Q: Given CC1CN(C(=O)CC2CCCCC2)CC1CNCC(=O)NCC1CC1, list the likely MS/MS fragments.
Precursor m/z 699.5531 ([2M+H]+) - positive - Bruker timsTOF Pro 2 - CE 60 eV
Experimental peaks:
84.0805 ... 5
96.0809 ... 10
97.1017 ... 3
98.0964 ... 6
127.1234 ... 23
143.1185 ... 4
196.1328 ... 3
208.1703 ... 82
226.1918 ... 100
235.2159 ... 3
251.2116 ... 36
279.2061 ... 10
296.2341 ... 6
332.2705 ... 5
350.2797 ... 99
